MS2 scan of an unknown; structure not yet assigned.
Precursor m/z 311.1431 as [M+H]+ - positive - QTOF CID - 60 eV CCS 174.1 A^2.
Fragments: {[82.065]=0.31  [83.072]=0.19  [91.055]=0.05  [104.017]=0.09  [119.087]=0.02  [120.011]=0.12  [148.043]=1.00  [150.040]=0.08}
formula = C15H22N2O3S
smiles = Cc1cccc(CCNC(=O)CN2CCS(=O)(=O)CC2)c1
